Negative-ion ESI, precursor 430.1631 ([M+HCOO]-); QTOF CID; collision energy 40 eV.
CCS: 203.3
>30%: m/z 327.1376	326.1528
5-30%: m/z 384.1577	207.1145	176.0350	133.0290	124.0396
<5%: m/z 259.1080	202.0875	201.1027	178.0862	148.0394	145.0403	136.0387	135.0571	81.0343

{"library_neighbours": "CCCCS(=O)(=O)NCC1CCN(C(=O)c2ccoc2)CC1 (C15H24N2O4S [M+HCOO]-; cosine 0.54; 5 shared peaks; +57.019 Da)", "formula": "C20H23N3O5", "neutral_losses": "CH2O2 (formic acid from the adduct) to 384.1577", "smiles": "Cc1occc1C(=O)NC1CCN(C(=O)c2ccccc2OCC(N)=O)CC1"}
